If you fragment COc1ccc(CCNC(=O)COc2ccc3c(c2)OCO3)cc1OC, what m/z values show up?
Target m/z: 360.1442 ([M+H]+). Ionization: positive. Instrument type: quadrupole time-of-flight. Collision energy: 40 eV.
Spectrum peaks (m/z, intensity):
strong (>30%): 150.0680 [C9H10O2+] 165.0917 [C10H13O2+]
medium (5-30%): 103.0550 [C8H7+] 105.0705 [C8H9+] 121.0289 [C7H5O2+] 121.0654 [C8H9O+] 133.0654 [C9H9O+] 134.0730 [C9H10O+] 135.0449 [C8H7O2+] 135.0807 [C9H11O+] 138.0319 149.0600 [C9H9O2+] 151.0396 [C8H7O3+] 164.0839 [C10H12O2+]
weak (<5%): 79.0545 [C6H7+] 137.0239 [C7H5O3+]
CCS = 188.5
